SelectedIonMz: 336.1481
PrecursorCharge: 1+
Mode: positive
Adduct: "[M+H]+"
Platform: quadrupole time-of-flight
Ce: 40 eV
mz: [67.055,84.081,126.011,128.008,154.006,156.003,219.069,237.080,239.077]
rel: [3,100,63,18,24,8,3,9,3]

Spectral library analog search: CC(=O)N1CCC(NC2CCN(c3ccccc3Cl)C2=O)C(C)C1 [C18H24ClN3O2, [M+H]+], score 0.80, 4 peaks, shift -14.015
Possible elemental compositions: C17H22ClN3O2 (+2.3 ppm), C16H22N3O3P (+2.8 ppm), C11H23F2NO8 (+4.9 ppm), C15H26FNO2S2 (+5.7 ppm), C20H18FN3O (-7.7 ppm); 49 CHNOPSFCl formulas within 10 ppm
So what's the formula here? C17H22ClN3O2
Determine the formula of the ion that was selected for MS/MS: C17H23ClN3O2+
Assign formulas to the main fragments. 237.080 C12H14ClN2O+, 154.006 C7H5ClNO+, 126.011 C6H5ClN+, 84.081 C5H10N+, 67.055 C5H7+
Please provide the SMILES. O=C(Cc1ccc(Cl)cn1)NC1(C(=O)NCC2CC2)CCCC1
